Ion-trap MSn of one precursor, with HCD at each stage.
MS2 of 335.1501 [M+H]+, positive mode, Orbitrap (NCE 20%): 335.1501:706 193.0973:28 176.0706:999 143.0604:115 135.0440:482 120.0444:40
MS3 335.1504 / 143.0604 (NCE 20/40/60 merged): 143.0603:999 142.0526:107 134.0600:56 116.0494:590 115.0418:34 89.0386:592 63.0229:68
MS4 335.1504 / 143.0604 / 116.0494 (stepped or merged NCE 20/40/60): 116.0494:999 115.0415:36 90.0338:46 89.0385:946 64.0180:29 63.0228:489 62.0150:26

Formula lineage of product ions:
C19H19N4O2+, minus C10H12N2O2 gives C9H7N2+, minus CHN gives C8H6N+
FORMULA	C19H18N4O2
SMILES	CCC(=O)Nc1ccc(C(=O)NN=Cc2c[nH]c3ccccc23)cc1
